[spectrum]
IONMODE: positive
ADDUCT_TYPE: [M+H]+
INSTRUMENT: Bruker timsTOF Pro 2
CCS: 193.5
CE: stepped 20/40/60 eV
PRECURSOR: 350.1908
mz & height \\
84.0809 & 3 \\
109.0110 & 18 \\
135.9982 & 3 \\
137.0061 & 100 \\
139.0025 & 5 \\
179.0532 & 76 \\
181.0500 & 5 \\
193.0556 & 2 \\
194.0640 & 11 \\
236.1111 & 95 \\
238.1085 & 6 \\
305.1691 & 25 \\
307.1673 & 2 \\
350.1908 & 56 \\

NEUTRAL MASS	349.1824
FRAGMENTS	305.1691 C17H25N2OS+; 238.1085 C15H14N2O+; 236.1111 C13H18NOS+; 194.0640 C10H12NOS+; 179.0532 C10H11OS+; 137.0061 C7H5OS+; 109.0110 C6H5S+
NEUTRAL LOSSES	CH3NO (formamide (or NH3 + CO)) to 305.1691
FORMULA	C18H27N3O2S
GROUPS	amide; tertiary amine; thioether; benzene ring; pyrrolidine
SMILES	CC(C)Sc1ccc(C(=O)NCCCN2CCCC2C(N)=O)cc1
